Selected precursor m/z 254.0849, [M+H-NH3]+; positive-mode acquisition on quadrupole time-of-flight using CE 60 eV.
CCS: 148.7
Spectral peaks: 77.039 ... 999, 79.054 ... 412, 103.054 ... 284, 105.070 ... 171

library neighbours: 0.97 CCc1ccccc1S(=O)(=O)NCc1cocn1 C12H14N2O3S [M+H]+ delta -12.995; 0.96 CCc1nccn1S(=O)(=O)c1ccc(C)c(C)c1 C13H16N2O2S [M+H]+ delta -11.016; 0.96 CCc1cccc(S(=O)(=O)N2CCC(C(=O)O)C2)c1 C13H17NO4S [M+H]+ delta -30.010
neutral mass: 270.1038
candidate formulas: C10H12F2N6O (+0.4 ppm), C12H18N2O3S (+1.3 ppm), C7H19ClN6OS (+4.5 ppm); 28 CHNOPSFCl formulas within 10 ppm
formula: C12H18N2O3S
rdbe: 5
name: 4-(2,5-dimethylbenzenesulfonamido)butanamide
smiles: Cc1ccc(C)c(S(=O)(=O)NCCCC(N)=O)c1
